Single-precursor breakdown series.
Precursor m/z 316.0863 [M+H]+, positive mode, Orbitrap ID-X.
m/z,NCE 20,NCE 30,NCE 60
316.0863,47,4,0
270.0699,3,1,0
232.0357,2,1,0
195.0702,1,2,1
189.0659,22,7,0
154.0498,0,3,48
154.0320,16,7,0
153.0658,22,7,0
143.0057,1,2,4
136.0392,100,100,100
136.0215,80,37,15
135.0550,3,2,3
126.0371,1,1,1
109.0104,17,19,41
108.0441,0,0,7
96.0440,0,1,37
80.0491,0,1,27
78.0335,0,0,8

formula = C14H13N5O2S
smiles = COc1ncccc1C(=O)NCc1cn(-c2ccsc2)nn1
